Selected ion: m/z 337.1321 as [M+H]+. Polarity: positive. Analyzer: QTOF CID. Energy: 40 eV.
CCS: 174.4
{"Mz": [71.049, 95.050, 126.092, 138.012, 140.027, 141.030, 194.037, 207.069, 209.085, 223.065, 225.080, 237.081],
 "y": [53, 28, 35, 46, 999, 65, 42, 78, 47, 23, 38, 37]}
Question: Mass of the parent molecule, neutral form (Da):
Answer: 336.1241
Question: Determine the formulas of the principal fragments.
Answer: 207.069 C11H12ClN2+, 140.027 C7H7ClN+, 71.049 C4H7O+
Question: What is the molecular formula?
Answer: C17H21ClN2O3
Question: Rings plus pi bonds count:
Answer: 8
Question: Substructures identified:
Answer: carboxylic acid; lactam; tertiary amine; benzene ring; aryl chloride
Question: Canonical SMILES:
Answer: CN(CC1(CC(=O)O)CC1)C1CCN(c2ccccc2Cl)C1=O
